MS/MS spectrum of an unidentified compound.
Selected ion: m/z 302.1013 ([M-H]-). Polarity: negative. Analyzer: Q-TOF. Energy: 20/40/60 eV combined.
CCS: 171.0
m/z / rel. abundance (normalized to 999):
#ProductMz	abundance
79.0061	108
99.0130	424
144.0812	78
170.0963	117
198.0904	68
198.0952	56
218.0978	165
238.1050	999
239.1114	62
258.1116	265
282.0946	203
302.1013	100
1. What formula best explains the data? C14H16F3NO3
2. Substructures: carboxylic acid; amide; benzene ring; trifluoromethyl
3. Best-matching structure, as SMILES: C(F)(F)(F)CCC(=O)Nc1ccc(C(C)(C)C(=O)O)cc1
